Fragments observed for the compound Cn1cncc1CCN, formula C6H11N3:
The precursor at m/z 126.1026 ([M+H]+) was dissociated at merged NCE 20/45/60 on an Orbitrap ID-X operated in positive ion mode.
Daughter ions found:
m/z;int
42.0336;6
68.0491;16
81.0443;6
95.0599;46
96.0678;61
97.0756;19
109.0756;48
126.1021;100
